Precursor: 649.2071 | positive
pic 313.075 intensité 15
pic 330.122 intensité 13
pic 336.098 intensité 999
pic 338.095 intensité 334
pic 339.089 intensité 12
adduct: [2M+Na]+
formula: C15H20ClNO4
rdbe: 6
instrument: Bruker timsTOF Pro 2
collision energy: 20 eV
ccs: 248.4
